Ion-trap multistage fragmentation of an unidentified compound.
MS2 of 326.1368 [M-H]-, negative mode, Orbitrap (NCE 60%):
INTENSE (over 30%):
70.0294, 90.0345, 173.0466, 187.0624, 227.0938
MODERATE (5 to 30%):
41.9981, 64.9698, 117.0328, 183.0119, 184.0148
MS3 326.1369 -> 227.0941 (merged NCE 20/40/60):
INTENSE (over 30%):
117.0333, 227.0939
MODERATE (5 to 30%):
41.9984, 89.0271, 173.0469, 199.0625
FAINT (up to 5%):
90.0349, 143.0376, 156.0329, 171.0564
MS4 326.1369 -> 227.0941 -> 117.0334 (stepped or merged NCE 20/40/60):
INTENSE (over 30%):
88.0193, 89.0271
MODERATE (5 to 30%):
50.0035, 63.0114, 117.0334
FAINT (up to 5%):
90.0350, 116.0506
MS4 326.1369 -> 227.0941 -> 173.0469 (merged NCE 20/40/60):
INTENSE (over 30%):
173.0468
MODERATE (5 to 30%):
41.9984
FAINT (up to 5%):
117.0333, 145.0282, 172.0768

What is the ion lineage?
C15H16N7O2- -(C3H5N3O)-> C12H11N4O- -(C6H8NO)-> C6H3N3-
C15H16N7O2- -(C3H5N3O)-> C12H11N4O- -(C4H6)-> C8H5N4O-
Formula	C15H17N7O2
Smiles	n1(C2CCCN(C(=O)c3ccc4n[nH]nc4c3)C2)cc(CO)nn1
